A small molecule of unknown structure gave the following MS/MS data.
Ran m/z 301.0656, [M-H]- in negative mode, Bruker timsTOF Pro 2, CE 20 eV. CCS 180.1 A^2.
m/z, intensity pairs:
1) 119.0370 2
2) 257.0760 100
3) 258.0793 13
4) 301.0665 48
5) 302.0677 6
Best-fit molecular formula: C15H14N2O3S. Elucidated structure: c1(C(NC(=O)c2cccc(C(=O)O)c2)C2CC2)nccs1.
